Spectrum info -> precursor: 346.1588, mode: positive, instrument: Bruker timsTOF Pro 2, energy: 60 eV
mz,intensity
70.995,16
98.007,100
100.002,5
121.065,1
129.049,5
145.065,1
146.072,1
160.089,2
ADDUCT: [M+H]+
CANDIDATE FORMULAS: C11H23N9S2 (-0.8 ppm), C18H23N3O2S (+1.2 ppm), C15H21F2N3O4 (+4.4 ppm), C14H23N3O7 (-6.0 ppm); 58 CHNOPSFCl formulas within 10 ppm
FORMULA: C18H23N3O2S
SMILES: c1(CN(C)C(=O)NCC2CCCc3cc(OC)ccc32)cscn1
NAME: 1-[(6-methoxy-1,2,3,4-tetrahydronaphthalen-1-yl)methyl]-3-methyl-3-[(1,3-thiazol-4-yl)methyl]urea
